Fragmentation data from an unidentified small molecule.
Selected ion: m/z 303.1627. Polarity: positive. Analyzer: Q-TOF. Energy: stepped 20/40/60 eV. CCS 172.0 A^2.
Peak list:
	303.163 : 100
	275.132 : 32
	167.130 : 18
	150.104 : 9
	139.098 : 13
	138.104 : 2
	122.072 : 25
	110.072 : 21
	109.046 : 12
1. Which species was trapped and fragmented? [M+H]+
2. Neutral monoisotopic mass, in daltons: 302.1543
3. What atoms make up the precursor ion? C16H20FN4O+
4. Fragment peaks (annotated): 275.132 C14H16FN4O+, 109.046 C7H6F+
5. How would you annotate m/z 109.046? C7H6F+
6. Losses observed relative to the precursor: C2H4 (ethylene) to 275.132
7. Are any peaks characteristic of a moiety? 109.046 = fluorobenzyl
8. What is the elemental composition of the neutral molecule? C16H19FN4O
9. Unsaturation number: 9
10. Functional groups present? amide, benzene ring, aryl fluoride
11. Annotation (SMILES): c1(CNC(=O)Cc2cccc(F)c2)nnc(C2CCC2)n1C
12. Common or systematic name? N-[(5-cyclobutyl-4-methyl-4H-1,2,4-triazol-3-yl)methyl]-2-(3-fluorophenyl)acetamide
